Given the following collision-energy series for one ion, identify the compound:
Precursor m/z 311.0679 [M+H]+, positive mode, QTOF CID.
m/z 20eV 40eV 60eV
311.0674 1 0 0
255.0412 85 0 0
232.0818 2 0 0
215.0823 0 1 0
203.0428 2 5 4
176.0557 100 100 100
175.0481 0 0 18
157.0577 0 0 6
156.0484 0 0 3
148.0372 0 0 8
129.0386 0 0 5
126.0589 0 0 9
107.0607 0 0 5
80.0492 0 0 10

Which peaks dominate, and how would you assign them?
255.0412 C8H10F3N2O2S+; 175.0481 C7H6F3N2+
Molecular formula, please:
C11H13F3N2O3S
SMILES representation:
C(C)C(=O)Nc1cc(C(F)(F)F)ccc1NS(C)(=O)=O
